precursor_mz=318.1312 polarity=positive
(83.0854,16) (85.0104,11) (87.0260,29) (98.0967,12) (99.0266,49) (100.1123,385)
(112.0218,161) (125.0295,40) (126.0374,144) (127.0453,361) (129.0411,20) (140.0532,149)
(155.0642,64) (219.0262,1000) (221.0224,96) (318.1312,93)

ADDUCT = [M+H]+
FORMULA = C13H23N3O2S2
GROUPS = sulfonamide, piperidine, thiazole
SMILES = CCc1cnc(CCNS(=O)(=O)N2CCCC(C)C2)s1
NAME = N-[2-(5-ethyl-1,3-thiazol-2-yl)ethyl]-3-methylpiperidine-1-sulfonamide
INSTRUMENT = Bruker timsTOF Pro 2
COLLISION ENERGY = 20/40/60 eV combined
CCS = 173.3
